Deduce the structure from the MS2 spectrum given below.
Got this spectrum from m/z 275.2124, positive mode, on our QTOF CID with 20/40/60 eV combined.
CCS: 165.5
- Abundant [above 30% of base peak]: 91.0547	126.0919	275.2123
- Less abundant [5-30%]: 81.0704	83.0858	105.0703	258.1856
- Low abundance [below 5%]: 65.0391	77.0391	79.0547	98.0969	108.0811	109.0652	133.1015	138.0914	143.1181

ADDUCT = [M+H]+
FORMULA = C17H26N2O
SMILES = CC(C)(CNC1CCCC(C(N)=O)C1)c1ccccc1
